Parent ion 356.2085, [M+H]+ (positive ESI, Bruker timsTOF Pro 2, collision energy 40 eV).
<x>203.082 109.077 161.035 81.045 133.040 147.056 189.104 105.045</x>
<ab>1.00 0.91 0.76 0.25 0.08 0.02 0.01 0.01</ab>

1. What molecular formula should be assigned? C19H25N5O2
2. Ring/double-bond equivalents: 10
3. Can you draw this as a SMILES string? CCN(Cc1cnn(CC)c1)C(=O)c1ccc2[nH]c(=O)n(C(C)C)c2c1
